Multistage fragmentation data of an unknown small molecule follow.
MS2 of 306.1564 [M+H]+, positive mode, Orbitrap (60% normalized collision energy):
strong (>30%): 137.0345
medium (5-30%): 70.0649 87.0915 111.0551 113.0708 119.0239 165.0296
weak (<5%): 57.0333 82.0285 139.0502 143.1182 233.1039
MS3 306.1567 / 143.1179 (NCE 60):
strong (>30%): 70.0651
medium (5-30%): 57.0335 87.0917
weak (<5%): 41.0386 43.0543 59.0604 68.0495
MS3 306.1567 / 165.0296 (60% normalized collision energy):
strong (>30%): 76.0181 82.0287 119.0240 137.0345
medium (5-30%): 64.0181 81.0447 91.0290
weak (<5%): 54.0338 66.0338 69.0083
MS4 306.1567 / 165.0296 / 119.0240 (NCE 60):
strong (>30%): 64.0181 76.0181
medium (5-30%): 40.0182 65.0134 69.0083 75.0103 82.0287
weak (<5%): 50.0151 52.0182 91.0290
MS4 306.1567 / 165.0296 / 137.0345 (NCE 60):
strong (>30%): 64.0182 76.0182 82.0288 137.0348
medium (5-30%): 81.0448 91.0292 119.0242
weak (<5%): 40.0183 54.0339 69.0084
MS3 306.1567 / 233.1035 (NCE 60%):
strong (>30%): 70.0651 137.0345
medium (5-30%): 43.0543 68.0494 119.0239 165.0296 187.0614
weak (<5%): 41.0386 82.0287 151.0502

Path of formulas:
C14H20N5O3+, minus C7H5N3O2 gives C7H15N2O+
C14H20N5O3+, minus C3H7NO gives C11H13N4O2+
formula: C14H19N5O3
smiles: C1C(NC(=O)Nc2ccc(C(N)=O)nc2)CCN1C(=O)CC
name: 5-{[(1-propanoylpyrrolidin-3-yl)carbamoyl]amino}pyridine-2-carboxamide
